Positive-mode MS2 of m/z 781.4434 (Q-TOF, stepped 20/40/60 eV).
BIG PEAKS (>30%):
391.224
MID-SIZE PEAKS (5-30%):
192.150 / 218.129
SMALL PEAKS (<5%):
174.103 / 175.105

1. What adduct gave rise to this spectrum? [2M+H]+
2. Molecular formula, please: C22H26N6O
3. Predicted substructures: urea, benzene ring, pyridine, piperidine, pyrazole
4. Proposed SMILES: O=C(NCc1ccnc(N2CCCCC2)c1)Nc1nn(C)cc1-c1ccccc1
